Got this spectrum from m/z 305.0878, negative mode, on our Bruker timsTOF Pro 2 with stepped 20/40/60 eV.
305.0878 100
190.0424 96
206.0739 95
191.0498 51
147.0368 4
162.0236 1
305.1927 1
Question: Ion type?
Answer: [M-H]-
Question: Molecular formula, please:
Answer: C14H15FN4OS
Question: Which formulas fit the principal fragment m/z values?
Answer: 147.0368 C8H4FN2-
Question: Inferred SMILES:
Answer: CN(C)c1ccc(C(=O)Nc2nnc(C3CC3)s2)cc1F
